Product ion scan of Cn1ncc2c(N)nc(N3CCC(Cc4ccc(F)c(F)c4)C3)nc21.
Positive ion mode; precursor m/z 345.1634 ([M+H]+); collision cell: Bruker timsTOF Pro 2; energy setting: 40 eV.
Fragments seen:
Product m/z: 127.036; 148.062; 153.052; 165.089; 177.089; 181.083; 189.089; 198.110; 215.105; 216.112; 343.148; 345.164
I: 17; 13; 6; 7; 100; 4; 4; 5; 8; 13; 9; 49
CCS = 177.7
